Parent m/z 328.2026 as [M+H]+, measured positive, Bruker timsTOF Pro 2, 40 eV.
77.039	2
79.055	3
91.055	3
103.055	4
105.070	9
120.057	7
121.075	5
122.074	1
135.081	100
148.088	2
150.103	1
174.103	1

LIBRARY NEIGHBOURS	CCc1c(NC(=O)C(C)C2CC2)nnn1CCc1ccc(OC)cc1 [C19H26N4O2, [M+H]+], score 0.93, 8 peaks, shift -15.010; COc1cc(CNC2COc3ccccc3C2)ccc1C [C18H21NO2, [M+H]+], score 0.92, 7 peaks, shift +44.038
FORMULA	C19H25N3O2
FRAGMENTS	135.081 C9H11O+, 121.075 C7H9N2+, 120.057 C6H6N3+, 105.070 C8H9+, 103.055 C8H7+
DIAGNOSTIC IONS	91.055 = benzyl/tropylium, 77.039 = phenyl
SMILES	COc1cc(CNc2cccnc2N2CCC(O)CC2)ccc1C
